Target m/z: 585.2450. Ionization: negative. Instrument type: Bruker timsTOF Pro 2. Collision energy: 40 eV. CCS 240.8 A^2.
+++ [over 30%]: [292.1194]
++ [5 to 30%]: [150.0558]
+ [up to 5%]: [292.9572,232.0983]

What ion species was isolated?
[2M-H]-
Neutral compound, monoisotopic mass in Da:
293.1263
Give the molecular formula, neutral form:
C15H19NO5
Which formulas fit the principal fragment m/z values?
292.1194 C15H18NO5-; 150.0558 C8H8NO2-
Predicted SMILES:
Cc1ccc(C(=O)NC2(CC(=O)O)CCOCC2)cc1O
